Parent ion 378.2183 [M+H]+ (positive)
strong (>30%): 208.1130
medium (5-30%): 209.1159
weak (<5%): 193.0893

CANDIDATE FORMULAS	C23H27N3O2 (+1.8 ppm), C13H25F2N9O2 (+2.9 ppm), C20H31ClF3N (+3.5 ppm), C16H32FN5S2 (+7.2 ppm), C15H28FN5O5 (+9.5 ppm); 43 CHNOPSFCl formulas within 10 ppm
FORMULA	C23H27N3O2
FRAGMENTS	208.1130 C15H14N+, 193.0893 C14H11N+
RDBE	12
SMILES	CC(=O)NC1CCCN(C(=O)CN2CCc3c(-c4ccccc4)cccc32)C1
INSTRUMENT	Bruker timsTOF Pro 2
COLLISION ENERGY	40 eV
CCS	195.9
